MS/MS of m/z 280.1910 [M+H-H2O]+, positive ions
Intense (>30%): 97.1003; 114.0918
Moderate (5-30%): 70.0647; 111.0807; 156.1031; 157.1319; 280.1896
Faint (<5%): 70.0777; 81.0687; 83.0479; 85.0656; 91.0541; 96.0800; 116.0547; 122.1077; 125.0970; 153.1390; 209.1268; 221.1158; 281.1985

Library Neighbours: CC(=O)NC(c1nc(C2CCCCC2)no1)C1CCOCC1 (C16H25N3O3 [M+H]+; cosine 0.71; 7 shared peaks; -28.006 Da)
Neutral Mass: 297.1940
Formula: C16H27NO4
Fragments: 156.1031 C8H14NO2+, 114.0918 C6H12NO+, 111.0807 C7H11O+, 97.1003 C7H13+, 96.0800 C6H10N+, 85.0656 C5H9O+, 83.0479 C5H7O+, 70.0647 C4H8N+
Rdbe: 4
Name: 3-[1-(3-methylcyclohexyl)-N-[(oxolan-2-yl)methyl]formamido]propanoic acid
Smiles: C(=O)(C1CCCC(C)C1)N(CCC(=O)O)CC1CCCO1
Instrument: Bruker timsTOF Pro 2
Collision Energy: 20/40/60 eV combined
Ccs: 166.8
